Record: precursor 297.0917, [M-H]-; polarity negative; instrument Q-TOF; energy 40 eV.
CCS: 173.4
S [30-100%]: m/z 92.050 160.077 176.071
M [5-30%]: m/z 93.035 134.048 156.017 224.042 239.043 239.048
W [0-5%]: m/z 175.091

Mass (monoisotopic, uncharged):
298.0987
Precursor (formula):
C13H17N2O4S-
Which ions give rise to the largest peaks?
239.048 C10H11N2O3S-; 160.077 C10H10NO-; 92.050 C6H6N-
m/z 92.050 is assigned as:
C6H6N-
Assign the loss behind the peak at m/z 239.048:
C3H6O
What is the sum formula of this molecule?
C13H18N2O4S
Unsaturation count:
6
Substructures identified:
amide, alcohol, sulfonamide, benzene ring
Best-matching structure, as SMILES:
CC(O)CNS(=O)(=O)c1ccc(C(=O)NC2CC2)cc1
Compound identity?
N-cyclopropyl-4-[(2-hydroxypropyl)sulfamoyl]benzamide
